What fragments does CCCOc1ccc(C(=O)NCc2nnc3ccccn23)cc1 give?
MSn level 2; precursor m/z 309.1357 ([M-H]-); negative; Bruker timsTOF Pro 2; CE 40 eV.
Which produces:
Mass	Abund (%)	Annotation
118.0413	100	C6H4N3-
92.0268	19
91.0310	14
120.0212	5
Ion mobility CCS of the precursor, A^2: 183.8
